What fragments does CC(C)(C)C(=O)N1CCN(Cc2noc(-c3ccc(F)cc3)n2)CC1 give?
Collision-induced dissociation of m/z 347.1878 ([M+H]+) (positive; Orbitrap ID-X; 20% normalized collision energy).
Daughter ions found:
347.1873 438
319.1812 24
261.1144 36
183.1491 999
146.0961 108
128.1069 34
97.0759 33
57.0697 465
